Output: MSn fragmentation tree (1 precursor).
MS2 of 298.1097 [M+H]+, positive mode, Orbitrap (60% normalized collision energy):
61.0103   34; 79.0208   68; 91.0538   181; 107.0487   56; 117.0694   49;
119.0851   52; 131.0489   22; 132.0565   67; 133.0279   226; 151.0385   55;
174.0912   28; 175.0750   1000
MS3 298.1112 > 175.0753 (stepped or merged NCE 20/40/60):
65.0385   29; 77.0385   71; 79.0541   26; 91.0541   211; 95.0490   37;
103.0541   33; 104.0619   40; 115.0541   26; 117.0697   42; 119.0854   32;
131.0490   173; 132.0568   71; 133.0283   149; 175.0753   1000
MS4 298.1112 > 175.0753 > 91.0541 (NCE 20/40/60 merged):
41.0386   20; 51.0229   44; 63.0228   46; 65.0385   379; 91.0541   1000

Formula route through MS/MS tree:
C14H20NO4S+ -(C3H9NO2S)-> C11H11O2+ -(C4H4O2)-> C7H7+
- Based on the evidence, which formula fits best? C14H19NO4S
- Best-matching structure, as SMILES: CC(C)S(=O)(=O)NC(=O)c1ccc2c(c1)C(C)(C)CO2
